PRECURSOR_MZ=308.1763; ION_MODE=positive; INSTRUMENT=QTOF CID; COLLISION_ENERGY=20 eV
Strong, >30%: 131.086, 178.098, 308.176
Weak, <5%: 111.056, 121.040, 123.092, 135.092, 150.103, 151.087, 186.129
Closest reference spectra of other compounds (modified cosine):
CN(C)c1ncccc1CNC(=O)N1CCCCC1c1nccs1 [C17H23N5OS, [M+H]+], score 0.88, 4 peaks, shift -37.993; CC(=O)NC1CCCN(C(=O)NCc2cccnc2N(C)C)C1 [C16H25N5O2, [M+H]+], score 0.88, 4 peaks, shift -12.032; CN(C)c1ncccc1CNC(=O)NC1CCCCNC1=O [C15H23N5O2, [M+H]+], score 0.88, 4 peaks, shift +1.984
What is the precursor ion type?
[M+H]+
Proposed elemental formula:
C19H21N3O
Identify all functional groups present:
amide; benzene ring; pyrimidine
Inferred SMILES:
O=C(Cc1cncnc1)N(C1CC1)C1CCCc2ccccc21
